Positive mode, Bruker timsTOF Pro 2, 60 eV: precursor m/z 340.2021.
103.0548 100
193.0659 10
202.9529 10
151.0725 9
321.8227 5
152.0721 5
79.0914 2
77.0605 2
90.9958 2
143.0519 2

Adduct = [M+H]+
Formula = C20H25N3O2
Fragments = 152.0721 C8H10NO2+; 103.0548 C8H7+
Smiles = Cc1cccc(N2CCN(C(=O)NC(C)c3cccc(O)c3)CC2)c1
Name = N-[(1R)-1-(3-hydroxyphenyl)ethyl]-4-(3-methylphenyl)piperazine-1-carboxamide
